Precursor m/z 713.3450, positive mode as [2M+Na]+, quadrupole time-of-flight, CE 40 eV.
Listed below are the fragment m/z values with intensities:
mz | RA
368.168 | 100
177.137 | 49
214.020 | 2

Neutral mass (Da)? 345.1776
Molecular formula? C15H22F3N5O
Major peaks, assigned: 177.137 C9H18N2Na+
Identify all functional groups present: tertiary amine, urea, pyrrolidine, pyrazole, trifluoromethyl
Suggested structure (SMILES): O=C(Nc1ccn(CC(F)(F)F)n1)N1CCCC1CN1CCCC1
